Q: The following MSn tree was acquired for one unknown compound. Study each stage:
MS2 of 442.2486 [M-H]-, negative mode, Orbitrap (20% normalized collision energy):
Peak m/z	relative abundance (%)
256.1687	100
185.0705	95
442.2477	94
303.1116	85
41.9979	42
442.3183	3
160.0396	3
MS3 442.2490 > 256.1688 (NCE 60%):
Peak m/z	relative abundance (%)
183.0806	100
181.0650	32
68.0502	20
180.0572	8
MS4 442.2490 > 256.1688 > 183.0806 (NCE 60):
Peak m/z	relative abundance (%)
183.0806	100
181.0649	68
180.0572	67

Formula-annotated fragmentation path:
C28H32N3O2- -(C11H10N2O)-> C17H22NO- -(C4H11N)-> C13H11O-
Question: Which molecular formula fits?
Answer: C28H33N3O2
Question: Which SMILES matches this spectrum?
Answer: CCCCN1C(=O)c2ccccc2C(C(=O)NCCc2c[nH]c3ccccc23)C12CCCC2
Question: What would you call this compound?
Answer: EiM08-30567
